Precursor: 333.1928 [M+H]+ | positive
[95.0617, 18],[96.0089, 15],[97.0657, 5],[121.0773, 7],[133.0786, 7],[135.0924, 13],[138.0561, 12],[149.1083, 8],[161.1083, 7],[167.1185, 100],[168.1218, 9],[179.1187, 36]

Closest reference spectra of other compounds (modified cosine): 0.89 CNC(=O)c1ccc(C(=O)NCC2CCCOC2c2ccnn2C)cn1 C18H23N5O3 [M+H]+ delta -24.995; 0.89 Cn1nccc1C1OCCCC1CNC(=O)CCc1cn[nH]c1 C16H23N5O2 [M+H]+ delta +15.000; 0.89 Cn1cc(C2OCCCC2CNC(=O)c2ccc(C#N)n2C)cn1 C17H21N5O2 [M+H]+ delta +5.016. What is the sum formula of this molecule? C17H24N4O3. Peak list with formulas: 179.1187 C10H15N2O+, 167.1185 C9H15N2O+, 149.1083 C9H13N2+, 138.0561 C7H8NO2+, 135.0924 C8H11N2+, 133.0786 C8H9N2+, 96.0089 C4H2NO2+, 95.0617 C5H7N2+. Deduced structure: CC(C)c1nocc1C(=O)NCC1CCCOC1c1ccnn1C. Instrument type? Bruker timsTOF Pro 2. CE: 40 eV. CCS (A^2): 182.0.
